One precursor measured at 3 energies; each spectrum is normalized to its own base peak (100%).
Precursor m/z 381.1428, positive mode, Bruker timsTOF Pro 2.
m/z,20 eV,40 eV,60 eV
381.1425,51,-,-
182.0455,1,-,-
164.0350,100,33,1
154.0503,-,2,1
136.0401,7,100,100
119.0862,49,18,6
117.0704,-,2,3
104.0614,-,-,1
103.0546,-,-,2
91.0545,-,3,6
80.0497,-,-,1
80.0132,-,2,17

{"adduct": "[M+H]+", "formula": "C19H19F3N2O3", "smiles": "C(CN(CC(F)(F)F)C(=O)c1ccc2c(n1)OCCO2)c1ccc(C)cc1", "name": "N-[2-(4-methylphenyl)ethyl]-N-(2,2,2-trifluoroethyl)-2H,3H-[1,4]dioxino[2,3-b]pyridine-6-carboxamide"}
